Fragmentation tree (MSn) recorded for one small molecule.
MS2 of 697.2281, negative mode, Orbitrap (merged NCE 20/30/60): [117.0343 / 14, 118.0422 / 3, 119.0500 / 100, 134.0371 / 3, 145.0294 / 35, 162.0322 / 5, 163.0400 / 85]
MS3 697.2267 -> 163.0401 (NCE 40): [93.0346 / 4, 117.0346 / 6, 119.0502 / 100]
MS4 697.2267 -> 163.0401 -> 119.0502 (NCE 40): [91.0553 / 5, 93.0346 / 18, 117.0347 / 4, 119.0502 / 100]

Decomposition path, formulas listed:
C39H37O12- -(C30H30O9)-> C9H7O3- -(CO2)-> C8H7O-
Adduct: [M-H]-
Formula: C39H38O12
Class: Lignans, neolignans and related compounds
Smiles: COc1cc(C(O)C(COC(=O)C=Cc2ccc(O)cc2)Oc2c(OC)cc(C=CCOC(=O)C=Cc3ccc(O)cc3)cc2OC)ccc1O
Name: Dadahol A
Reported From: Artocarpus lacucha, Artocarpus dadah
